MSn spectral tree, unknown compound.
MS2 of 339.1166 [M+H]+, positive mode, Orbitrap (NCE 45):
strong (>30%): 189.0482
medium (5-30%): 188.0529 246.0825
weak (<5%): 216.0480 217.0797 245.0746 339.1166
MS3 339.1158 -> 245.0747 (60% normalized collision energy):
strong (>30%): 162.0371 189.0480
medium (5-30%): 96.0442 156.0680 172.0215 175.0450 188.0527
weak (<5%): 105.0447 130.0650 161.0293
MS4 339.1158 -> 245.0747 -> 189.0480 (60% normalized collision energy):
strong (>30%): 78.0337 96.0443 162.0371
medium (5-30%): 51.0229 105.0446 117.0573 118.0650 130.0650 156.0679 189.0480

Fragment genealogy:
C19H19N2O2S+ -(C6H6O)-> C13H13N2OS+ -(C3H4O)-> C10H9N2S+
Q: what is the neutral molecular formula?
C19H18N2O2S
Compound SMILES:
CC(Oc1ccccc1)C(=O)NCc1ccnc(-c2ccsc2)c1
